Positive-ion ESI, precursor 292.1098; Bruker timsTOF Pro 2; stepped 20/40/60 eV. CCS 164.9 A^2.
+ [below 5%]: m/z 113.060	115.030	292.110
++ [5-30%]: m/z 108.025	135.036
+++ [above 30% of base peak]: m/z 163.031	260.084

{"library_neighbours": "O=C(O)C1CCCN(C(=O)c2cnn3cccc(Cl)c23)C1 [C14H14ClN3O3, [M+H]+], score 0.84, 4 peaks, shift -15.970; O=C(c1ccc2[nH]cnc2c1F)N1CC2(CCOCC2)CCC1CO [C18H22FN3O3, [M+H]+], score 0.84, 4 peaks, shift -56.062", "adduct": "[M+H]+", "formula": "C14H14FN3O3", "fragments": "260.084 C13H11FN3O2+, 163.031 C8H4FN2O+, 135.036 C7H4FN2+", "smiles": "COC(=O)C1(CNC(=O)c2ccc3[nH]cnc3c2F)CC1"}
